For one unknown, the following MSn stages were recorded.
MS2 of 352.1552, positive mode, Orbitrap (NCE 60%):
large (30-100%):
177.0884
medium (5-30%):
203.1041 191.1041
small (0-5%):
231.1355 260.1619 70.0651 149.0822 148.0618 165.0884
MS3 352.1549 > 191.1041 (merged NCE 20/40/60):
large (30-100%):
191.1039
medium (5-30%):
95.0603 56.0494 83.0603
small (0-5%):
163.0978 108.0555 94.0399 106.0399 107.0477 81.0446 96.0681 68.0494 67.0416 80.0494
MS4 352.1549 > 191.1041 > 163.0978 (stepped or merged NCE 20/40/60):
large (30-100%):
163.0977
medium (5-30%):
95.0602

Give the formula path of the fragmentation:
C14H22N7O2S+ -(C6H11NO2S)-> C8H11N6+ -(N2)-> C8H11N4+
1. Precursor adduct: [M+H]+
2. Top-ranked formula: C14H21N7O2S
3. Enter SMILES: Cn1c(-c2ccn[nH]2)nnc1N1CCC(N2CCCS2(=O)=O)CC1
